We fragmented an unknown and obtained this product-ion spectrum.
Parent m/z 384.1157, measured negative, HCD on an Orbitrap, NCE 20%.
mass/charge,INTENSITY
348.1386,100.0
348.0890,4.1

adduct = [M+Cl]-
formula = C17H23N3O3S
groups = sulfonamide, benzene ring, pyrazole
smiles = Cc1ccc(C)c(S(=O)(=O)Nc2cnn(CC3CCOCC3)c2)c1
